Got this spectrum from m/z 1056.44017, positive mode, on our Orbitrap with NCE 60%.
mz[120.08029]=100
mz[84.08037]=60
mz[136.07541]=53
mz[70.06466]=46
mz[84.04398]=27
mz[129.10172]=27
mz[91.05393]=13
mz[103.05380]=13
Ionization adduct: [M+H]+
Determine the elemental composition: C46H65N13O12S2
Parent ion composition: C46H66N13O12S2+
What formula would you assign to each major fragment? 136.07541 C8H10NO+, 120.08029 C8H10N+, 91.05393 C7H7+, 70.06466 C4H8N+
Class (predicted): Amino acids, peptides, and analogues
Give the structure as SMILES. NCCCCC(NC(=O)C1CCCN1C(=O)C1CSSCC(N)C(=O)NC(Cc2ccc(O)cc2)C(=O)NC(Cc2ccccc2)C(=O)NC(CCC(N)=O)C(=O)NC(CC(N)=O)C(=O)N1)C(=O)NCC(N)=O
Give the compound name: Lypressin
